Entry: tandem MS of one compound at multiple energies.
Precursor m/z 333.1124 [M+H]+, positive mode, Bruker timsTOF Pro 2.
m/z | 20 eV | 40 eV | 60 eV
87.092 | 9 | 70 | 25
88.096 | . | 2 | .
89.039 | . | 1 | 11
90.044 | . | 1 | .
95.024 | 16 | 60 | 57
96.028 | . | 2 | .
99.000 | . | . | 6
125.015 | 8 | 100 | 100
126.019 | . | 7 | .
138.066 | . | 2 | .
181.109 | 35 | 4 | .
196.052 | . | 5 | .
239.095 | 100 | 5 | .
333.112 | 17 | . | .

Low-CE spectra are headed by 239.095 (C12H16ClN2O+); high-CE spectra are headed by 125.015 (C7H6Cl+).
Which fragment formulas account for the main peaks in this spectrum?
239.095 C12H16ClN2O+, 181.109 C8H13N4O+, 125.015 C7H6Cl+, 95.024 C4H3N2O+, 89.039 C7H5+, 87.092 C4H11N2+
Give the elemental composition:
C16H17ClN4O2
Please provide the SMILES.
O=C(Cc1ccccc1Cl)N1CCN(C(=O)c2cn[nH]c2)CC1
